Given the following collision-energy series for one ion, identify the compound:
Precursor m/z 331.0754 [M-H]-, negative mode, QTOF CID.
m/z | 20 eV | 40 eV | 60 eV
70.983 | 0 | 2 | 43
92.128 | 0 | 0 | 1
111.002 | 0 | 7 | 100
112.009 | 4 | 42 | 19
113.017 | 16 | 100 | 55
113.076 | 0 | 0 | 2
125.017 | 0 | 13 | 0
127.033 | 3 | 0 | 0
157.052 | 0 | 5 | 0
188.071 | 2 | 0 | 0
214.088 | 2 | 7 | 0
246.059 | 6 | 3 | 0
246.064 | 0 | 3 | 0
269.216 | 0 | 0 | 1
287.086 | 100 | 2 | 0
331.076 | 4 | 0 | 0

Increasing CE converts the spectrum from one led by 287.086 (C15H15N2O2S-) to one led by 111.002 (C4H3N2S-).
Write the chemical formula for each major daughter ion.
287.086 C15H15N2O2S-, 125.017 C5H5N2S-, 113.017 C4H5N2S-, 111.002 C4H3N2S-
Candidate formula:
C16H16N2O4S
SMILES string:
COc1ccccc1C1CC1C(=O)NCc1nc(C(=O)O)cs1
Record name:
2-({[2-(2-methoxyphenyl)cyclopropyl]formamido}methyl)-1,3-thiazole-4-carboxylic acid
